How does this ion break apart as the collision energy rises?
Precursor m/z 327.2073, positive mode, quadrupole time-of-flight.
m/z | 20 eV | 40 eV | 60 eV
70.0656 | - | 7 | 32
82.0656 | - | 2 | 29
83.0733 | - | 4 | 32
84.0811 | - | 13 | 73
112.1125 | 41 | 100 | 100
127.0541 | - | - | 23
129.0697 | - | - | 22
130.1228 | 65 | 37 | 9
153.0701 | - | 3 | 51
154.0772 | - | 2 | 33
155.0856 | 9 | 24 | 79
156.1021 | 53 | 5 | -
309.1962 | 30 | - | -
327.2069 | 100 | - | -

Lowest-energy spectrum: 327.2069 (C20H27N2O2+) on top. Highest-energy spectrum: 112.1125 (C7H14N+) on top.
Adduct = [M+H]+
Fragments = 309.1962 C20H25N2O+, 156.1021 C8H14NO2+, 155.0856 C12H11+, 154.0772 C12H10+, 153.0701 C12H9+, 130.1228 C7H16NO+, 129.0697 C10H9+, 127.0541 C10H7+
Formula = C20H26N2O2
Smiles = CC(O)C1CCCN(C(=O)NCCc2ccc3ccccc3c2)C1
